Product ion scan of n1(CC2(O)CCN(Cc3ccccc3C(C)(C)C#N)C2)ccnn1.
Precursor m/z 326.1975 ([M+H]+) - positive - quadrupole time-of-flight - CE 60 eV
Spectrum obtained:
# Big peaks [>30%]
158.0973 [C11H12N+] 143.0737 [C10H9N+] 131.0860 [C10H11+] 116.0623 [C9H8+] 115.0550 [C9H7+] 91.0550 [C7H7+]
# Mid-size peaks [5-30%]
157.0892 [C11H11N+] 156.0807 [C11H10N+] 142.0652 [C10H8N+] 141.0702 [C11H9+] 130.0650 [C9H8N+] 129.0709 [C10H9+] 128.0623 [C10H8+] 116.0499 [C8H6N+] 103.0548 [C8H7+] 89.0395 [C7H5+]
# Small peaks [<5%]
127.0546 [C10H7+] 90.0461 [C7H6+] 82.0647 [C5H8N+]
Collision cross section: 172.8
